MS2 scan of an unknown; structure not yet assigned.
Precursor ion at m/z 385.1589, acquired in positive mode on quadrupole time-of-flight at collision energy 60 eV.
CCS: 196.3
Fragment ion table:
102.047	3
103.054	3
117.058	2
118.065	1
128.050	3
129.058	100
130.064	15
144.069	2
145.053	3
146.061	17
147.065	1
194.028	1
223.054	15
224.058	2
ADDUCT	[M+H]+
FORMULA	C21H24N2O3S
SMILES	CC(C)c1ccc(C(CO)N(C)S(=O)(=O)c2cccc3cnccc23)cc1
